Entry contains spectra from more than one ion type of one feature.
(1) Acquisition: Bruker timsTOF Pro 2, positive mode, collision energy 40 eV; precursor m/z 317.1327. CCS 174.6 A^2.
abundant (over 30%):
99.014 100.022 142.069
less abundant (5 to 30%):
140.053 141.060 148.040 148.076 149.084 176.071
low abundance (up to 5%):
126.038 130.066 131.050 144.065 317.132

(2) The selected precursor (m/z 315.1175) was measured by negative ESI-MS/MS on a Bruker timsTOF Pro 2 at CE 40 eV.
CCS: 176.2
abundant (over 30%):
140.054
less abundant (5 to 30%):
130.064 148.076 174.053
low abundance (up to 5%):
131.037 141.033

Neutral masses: 316.1254 from 317.1327 as [M+H]+, 316.1248 from 315.1175 as [M-H]-.
1. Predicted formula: C17H20N2O2S
2. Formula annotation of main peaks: from the [M-H]- precursor, 148.076 C9H10NO-; 140.054 C7H10NS-; 131.037 C8H5NO-; 130.064 C9H8N-
3. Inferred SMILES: CC(C)Cc1ncc(C(=O)N2CCCc3cccc(O)c32)s1
4. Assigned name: 1-[2-(2-methylpropyl)-1,3-thiazole-5-carbonyl]-1,2,3,4-tetrahydroquinolin-8-ol
